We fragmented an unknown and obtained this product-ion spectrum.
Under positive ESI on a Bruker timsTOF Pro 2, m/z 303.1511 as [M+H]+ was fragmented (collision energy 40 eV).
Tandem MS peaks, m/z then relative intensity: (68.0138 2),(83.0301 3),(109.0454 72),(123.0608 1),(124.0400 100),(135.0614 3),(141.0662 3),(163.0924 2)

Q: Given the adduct [M+H]+, what is the neutral mass? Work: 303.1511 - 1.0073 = 302.1438 Da.
Of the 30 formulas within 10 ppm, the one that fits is C17H19FN2O2 (+2.5 ppm, RDBE 9).
Fragment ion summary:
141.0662 C6H9N2O2+, loss of C11H11F
124.0400 C6H6NO2+, loss of C11H14FN
109.0454 C7H6F+, loss of C10H14N2O2; fluorobenzyl
Give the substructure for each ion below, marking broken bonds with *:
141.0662 *NC(=O)c1ncoc1CC
124.0400 *C(=O)c1ncoc1CC
109.0454 *Cc1cccc(F)c1
Identified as CCc1ocnc1C(=O)NC1(Cc2cccc(F)c2)CCC1 (molecular formula C17H19FN2O2).
